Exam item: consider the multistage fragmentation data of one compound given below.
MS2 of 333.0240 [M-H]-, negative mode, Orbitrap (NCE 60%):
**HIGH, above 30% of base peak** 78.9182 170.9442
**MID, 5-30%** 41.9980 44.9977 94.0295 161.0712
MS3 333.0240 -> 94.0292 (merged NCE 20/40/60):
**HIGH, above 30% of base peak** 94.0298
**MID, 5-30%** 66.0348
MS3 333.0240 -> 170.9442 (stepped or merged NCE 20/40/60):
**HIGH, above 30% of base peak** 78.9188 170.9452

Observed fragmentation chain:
C15H14BrN2O2- -(C9H10N2O)-> C6H4BrO-
{"formula": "C15H15BrN2O2", "name": "2-(4-bromophenoxy)-2-methyl-N-(3-pyridinyl)propanamide", "smiles": "CC(C)(Oc1ccc(Br)cc1)C(=O)Nc1cccnc1"}
